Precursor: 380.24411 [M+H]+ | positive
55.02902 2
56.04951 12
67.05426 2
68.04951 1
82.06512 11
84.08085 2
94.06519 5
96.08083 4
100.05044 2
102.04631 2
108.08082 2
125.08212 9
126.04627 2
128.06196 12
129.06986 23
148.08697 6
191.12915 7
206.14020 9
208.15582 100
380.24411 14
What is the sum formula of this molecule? C22H29N5O. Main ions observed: 208.15582 C10H18N5+; 206.14020 C10H16N5+; 191.12915 C10H15N4+; 129.06986 C10H9+; 128.06196 C10H8+; 125.08212 C5H9N4+; 82.06512 C5H8N+; 56.04951 C3H6N+. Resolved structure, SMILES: O=C(CC1CCc2ccccc2C1)N1CCC(c2nnc3n2CCNC3)CC1. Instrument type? Orbitrap ID-X, MSn scans merged into one pseudo-MS2. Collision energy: merged NCE 20/40/45/60.
